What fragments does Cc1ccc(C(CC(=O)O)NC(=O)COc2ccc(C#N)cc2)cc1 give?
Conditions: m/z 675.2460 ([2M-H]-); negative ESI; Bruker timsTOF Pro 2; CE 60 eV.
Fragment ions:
**S (30-100%)** 175.051 [C9H7N2O2-] 118.030 [C7H4NO-] 117.046
**M (5-30%)** 337.119 [C19H17N2O4-] 178.087 [C10H12NO2-]
**W (0-5%)** 161.060 [C10H9O2-]
Ion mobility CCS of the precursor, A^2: 252.0
